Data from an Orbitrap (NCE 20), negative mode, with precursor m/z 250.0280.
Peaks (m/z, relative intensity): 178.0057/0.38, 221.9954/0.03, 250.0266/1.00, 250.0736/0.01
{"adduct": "[M-H]-", "neutral_mass": "251.0349", "candidate_formulas": "C5H9F4N3O2S (+0.5 ppm), C12H10ClNO3 (+1.4 ppm), C10H6FN3O4 (+4.2 ppm), C10H9N3O3S (-4.7 ppm), C7H11Cl2N5O (+4.8 ppm); 14 CHNOPSFCl formulas within 5 ppm", "formula": "C12H10ClNO3", "precursor_ion": "C12H9ClNO3-", "fragments": "221.9954 C10H5ClNO3-, 178.0057 C9H5ClNO-", "name": "ethyl 5-chloro-3-formyl-1H-indole-2-carboxylate", "smiles": "CCOC(=O)c1[nH]c2ccc(Cl)cc2c1C=O"}
